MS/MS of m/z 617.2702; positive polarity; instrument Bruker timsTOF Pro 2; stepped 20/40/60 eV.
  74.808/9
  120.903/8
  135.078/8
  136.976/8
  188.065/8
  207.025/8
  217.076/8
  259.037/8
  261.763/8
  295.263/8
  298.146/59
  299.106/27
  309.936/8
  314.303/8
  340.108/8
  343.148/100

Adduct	[2M+Na]+
Neutral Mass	297.1399
Formula	C15H23NO3S
Smiles	O=S1(=O)CC(O)C(NCC(c2ccccc2)C(C)C)C1
